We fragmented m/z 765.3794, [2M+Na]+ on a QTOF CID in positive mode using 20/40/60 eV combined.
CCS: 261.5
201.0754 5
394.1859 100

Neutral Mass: 371.1957
Formula: C19H25N5O3
Precursor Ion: C38H50N10NaO6+
Fragments: 394.1859 C19H25N5NaO3+
